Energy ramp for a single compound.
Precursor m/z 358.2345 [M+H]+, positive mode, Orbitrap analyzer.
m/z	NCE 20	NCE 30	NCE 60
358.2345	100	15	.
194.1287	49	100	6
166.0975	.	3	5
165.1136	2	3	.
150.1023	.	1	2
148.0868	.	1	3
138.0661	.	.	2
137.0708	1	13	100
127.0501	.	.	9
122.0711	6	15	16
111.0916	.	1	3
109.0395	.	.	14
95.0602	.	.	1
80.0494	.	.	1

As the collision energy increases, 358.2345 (C18H28N7O+) gives way to 137.0708 (C7H9N2O+) as the dominant ion.
Main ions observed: 194.1287 C10H16N3O+; 137.0708 C7H9N2O+; 122.0711 C6H8N3+; 109.0395 C5H5N2O+. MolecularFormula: C18H27N7O. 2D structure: CCn1nc(C)cc1C(=O)NCCCN1CCN(c2ncccn2)CC1.
